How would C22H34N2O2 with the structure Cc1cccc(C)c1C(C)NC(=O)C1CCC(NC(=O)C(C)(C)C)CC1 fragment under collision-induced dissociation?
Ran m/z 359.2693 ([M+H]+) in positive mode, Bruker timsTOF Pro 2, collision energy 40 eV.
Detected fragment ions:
m/z 91.0547: 3.6
m/z 105.0704: 10.6
m/z 117.0703: 2.2
m/z 118.0776: 2.0
m/z 125.1078: 6.8
m/z 126.0919: 27.0
m/z 131.0858: 13.4
m/z 133.1016: 100.0
